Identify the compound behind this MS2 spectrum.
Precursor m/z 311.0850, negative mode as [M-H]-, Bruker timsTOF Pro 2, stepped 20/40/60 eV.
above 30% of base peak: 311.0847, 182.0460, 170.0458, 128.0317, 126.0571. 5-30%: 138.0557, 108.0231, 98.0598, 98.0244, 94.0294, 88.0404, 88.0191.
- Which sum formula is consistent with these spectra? C14H14F2N2O4
- Identify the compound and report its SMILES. N(C(=O)C1CC(=O)N(c2ccc(F)cc2F)C1)C(C)C(=O)O
- Name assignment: (2R)-2-{[1-(2,4-difluorophenyl)-5-oxopyrrolidin-3-yl]formamido}propanoic acid
